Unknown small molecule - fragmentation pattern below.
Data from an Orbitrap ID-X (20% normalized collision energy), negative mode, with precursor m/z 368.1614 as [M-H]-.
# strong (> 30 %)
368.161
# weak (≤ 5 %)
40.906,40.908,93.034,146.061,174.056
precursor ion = C20H22N3O4-
formula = C20H23N3O4
smiles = N#CC1(CCCN2C(=O)NC3(CCOc4ccccc43)C2=O)CCOCC1
